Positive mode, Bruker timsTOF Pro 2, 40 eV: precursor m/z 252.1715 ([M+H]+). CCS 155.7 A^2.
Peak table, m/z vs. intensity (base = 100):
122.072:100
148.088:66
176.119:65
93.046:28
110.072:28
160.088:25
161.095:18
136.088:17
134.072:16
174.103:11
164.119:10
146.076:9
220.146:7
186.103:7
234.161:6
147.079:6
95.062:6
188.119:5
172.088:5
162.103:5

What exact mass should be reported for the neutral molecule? 251.1634. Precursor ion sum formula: C13H22N3O2+. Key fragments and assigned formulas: 176.119 C10H14N3+, 148.088 C8H10N3+, 122.072 C6H8N3+. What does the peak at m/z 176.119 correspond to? C10H14N3+. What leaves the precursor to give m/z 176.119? C3H8O2. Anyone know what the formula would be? C13H21N3O2. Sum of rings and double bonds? 5. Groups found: methoxy, aniline nitrogen, morpholine, pyrimidine. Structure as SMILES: COCC1CN(c2nccc(C)n2)CC(C)(C)O1.
